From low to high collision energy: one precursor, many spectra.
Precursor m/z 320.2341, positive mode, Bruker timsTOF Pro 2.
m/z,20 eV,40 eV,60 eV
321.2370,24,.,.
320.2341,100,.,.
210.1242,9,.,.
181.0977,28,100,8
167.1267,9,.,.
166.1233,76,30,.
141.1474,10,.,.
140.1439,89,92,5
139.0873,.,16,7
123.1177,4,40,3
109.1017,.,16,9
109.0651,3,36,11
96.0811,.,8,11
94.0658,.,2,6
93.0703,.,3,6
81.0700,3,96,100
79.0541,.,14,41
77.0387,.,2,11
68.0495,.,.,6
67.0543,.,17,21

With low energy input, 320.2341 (C18H30N3O2+) is the prominent product ion; with high energy input, 81.0700 (C6H9+) is.
1. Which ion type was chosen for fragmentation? [M+H]+
2. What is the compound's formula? C18H29N3O2
3. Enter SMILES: Cc1noc(C)c1CCCNC(=O)N1CC(C)C2CCCCC21
